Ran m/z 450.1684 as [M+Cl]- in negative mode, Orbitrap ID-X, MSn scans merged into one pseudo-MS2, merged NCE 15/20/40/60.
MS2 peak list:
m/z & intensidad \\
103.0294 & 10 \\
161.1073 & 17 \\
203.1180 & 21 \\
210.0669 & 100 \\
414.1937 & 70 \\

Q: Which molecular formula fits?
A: C24H25N5O2
Q: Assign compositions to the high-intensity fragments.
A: 203.1180 C12H15N2O-; 161.1073 C10H13N2-; 103.0294 C6H3N2-
Q: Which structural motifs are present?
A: amide, benzene ring, pyridine
Q: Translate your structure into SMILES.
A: CC(=O)N1CC(C)(C)c2ccc(NC(=O)c3cccnc3NCc3ccncc3)cc21
